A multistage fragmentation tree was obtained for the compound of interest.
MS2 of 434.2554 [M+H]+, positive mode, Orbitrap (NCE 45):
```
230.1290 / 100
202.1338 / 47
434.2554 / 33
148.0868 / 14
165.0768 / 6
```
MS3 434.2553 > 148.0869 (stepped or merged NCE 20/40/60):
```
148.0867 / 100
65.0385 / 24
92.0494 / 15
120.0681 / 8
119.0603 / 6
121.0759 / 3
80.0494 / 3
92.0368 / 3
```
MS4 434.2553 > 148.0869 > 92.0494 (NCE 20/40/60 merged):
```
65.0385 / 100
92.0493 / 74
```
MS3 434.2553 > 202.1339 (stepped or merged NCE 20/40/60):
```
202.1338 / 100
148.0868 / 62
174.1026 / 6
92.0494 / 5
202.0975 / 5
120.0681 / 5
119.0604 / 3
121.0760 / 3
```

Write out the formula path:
C25H32N5O2+ -(C17H22N2O2)-> C8H10N3+ -(C2H4N2)-> C6H6N+
C25H32N5O2+ -(C13H16N2O2)-> C12H16N3+
{"formula": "C25H31N5O2", "smiles": "CC(=O)c1ccc(N2CCN(C(=O)C3CCN(c4cc5c(nn4)CCC5)CC3)CC2)cc1"}
